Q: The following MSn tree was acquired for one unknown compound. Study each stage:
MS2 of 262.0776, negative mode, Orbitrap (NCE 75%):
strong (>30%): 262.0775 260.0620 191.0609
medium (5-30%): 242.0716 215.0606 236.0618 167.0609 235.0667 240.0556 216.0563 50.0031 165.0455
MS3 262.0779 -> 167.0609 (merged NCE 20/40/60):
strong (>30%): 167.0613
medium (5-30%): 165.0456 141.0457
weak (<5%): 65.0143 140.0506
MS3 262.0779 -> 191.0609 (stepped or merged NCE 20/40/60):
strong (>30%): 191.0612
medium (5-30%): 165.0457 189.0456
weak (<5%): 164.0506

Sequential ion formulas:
C16H9FN3- -(C5H2FN)-> C11H7N2-
Question: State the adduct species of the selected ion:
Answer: [M-H]-
Question: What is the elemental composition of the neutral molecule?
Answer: C16H10FN3
Question: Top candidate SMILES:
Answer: Fc1ccc(-c2ccc3c(c2)[nH]c2ccncc23)cn1
